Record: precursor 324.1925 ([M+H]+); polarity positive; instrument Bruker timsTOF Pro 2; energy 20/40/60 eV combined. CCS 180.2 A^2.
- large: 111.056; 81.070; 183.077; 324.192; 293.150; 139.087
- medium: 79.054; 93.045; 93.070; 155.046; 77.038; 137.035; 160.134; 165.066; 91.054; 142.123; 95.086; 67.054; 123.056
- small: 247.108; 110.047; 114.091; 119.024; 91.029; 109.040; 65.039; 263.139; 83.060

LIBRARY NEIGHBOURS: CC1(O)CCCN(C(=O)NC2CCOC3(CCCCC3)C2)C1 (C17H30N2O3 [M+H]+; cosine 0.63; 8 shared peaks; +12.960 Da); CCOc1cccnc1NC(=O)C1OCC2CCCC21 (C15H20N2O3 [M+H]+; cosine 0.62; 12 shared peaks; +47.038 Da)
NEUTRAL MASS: 323.1845
CANDIDATE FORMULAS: C16H25N3O4 (+2.2 ppm), C14H30FN3S2 (-4.0 ppm), C16H25F4NO (-6.2 ppm); 23 CHNOPSFCl formulas within 10 ppm
FORMULA: C16H25N3O4
PRECURSOR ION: C16H26N3O4+
SMILES: CCOc1ncccc1NC(=O)N(C)C1(CCO)CCOCC1
